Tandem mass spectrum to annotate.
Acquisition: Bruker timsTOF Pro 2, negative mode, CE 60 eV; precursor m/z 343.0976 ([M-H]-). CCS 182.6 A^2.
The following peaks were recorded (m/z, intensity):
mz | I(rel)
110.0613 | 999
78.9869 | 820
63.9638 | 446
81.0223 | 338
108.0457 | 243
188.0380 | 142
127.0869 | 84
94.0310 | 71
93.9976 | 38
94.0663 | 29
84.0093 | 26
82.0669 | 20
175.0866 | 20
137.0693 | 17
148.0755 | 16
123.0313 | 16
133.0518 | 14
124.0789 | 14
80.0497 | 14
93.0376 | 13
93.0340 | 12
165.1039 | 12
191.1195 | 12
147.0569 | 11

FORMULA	C14H20N2O6S
SMILES	Cc1oc(CNC(=O)C2CCCCN2S(C)(=O)=O)cc1C(=O)O
